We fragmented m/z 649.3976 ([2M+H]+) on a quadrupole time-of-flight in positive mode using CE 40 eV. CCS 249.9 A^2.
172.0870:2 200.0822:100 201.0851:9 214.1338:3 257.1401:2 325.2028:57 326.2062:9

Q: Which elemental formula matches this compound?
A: C19H24N4O
Q: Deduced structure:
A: Cn1cc(Nc2cccc(C(=O)N(C3CCCC3)C3CC3)c2)cn1
